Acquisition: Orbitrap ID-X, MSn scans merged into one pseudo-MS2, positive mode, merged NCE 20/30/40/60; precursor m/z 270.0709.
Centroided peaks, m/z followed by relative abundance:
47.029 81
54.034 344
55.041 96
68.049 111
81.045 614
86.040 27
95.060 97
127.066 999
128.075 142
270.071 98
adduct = [M+H]+
formula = C11H12FN3O2S
smiles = O=S(=O)(Cc1cnn(CCF)c1)c1ccccn1
